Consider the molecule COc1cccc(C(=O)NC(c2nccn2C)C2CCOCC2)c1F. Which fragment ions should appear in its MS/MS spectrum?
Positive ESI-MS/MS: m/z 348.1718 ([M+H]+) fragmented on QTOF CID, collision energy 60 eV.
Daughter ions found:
Mz: 95.061, rel_int: 36
Mz: 96.069, rel_int: 32
Mz: 120.069, rel_int: 12
Mz: 133.077, rel_int: 42
Mz: 134.084, rel_int: 37
Mz: 146.084, rel_int: 10
Mz: 147.092, rel_int: 49
Mz: 149.108, rel_int: 100
Mz: 153.035, rel_int: 14
Mz: 161.108, rel_int: 8
CCS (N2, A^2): 183.9
